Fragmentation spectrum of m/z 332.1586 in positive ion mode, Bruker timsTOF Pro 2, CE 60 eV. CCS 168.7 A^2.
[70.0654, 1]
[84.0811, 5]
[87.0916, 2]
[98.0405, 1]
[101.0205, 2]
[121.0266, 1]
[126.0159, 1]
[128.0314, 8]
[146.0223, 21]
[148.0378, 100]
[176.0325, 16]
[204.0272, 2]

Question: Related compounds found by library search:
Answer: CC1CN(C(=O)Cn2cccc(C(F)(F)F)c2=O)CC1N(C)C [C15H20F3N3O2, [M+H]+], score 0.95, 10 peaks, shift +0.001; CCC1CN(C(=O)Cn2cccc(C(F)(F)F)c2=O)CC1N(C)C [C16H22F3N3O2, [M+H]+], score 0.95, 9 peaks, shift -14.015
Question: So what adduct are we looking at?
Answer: [M+H]+
Question: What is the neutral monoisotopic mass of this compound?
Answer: 331.1508
Question: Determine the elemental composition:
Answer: C15H20F3N3O2
Question: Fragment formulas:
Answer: 176.0325 C7H5F3NO+; 148.0378 C6H5F3N+; 146.0223 C6H3F3N+
Question: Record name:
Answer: 1-{2-[3-(dimethylamino)-4-methylpyrrolidin-1-yl]-2-oxoethyl}-5-(trifluoromethyl)-1,2-dihydropyridin-2-one
Question: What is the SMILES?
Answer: CC1CN(C(=O)Cn2cc(C(F)(F)F)ccc2=O)CC1N(C)C
